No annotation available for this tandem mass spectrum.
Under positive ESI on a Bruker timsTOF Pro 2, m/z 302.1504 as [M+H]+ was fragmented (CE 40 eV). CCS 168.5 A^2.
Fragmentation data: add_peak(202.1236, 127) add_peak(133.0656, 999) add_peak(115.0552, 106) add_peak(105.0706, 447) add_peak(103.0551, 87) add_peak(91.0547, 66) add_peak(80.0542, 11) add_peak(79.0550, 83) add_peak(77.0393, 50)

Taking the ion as [M+H]+, the neutral mass is 302.1504 - 1.0073 = 301.1431 Da.
Within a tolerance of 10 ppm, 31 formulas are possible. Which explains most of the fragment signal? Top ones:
C16H19N3O3 +1.6 ppm, 99%
C10H20N7O2P +5.0 ppm, 99%
C9H16FN9O2 +6.7 ppm, 99%
Tie-break: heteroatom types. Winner C16H19N3O3 (+1.6 ppm, RDBE 9); runner-up C10H20N7O2P needs more element kinds.
Which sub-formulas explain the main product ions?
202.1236 C13H16NO+, loss of C3H4N2O2
133.0656 C9H9O+, loss of C7H11N3O2
115.0552 C9H7+, loss of C7H13N3O3
105.0706 C8H9+, loss of C8H11N3O3
103.0551 C8H7+, loss of C8H13N3O3
Annotated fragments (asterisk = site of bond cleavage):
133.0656 *C(=O)c1ccccc1CC
105.0706 *c1ccccc1CC
103.0551 *c1ccccc1CC
With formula C16H19N3O3, the structure that explains the spectrum is c1ccc(CC)c(C(=O)NC2COCC2Oc2cn[nH]c2)c1.
